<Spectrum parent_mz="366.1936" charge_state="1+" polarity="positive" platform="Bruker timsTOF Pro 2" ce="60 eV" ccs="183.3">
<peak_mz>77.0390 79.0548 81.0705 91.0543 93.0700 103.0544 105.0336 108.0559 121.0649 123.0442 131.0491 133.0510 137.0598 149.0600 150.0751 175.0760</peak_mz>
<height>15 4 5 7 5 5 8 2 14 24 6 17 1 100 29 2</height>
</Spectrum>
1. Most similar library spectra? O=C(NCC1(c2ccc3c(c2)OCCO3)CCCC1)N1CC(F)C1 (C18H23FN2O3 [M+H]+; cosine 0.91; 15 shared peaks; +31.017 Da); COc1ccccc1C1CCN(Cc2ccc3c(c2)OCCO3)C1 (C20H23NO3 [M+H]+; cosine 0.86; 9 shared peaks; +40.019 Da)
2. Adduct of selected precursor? [M+H]+
3. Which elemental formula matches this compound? C20H23N5O2
4. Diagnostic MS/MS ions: 77.0390 = phenyl
5. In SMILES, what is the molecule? Cn1ncc2c(NCC3(c4ccc5c(c4)OCCO5)CCCC3)ncnc21
6. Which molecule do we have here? N-{[1-(2,3-dihydro-1,4-benzodioxin-6-yl)cyclopentyl]methyl}-1-methyl-1H-pyrazolo[3,4-d]pyrimidin-4-amine
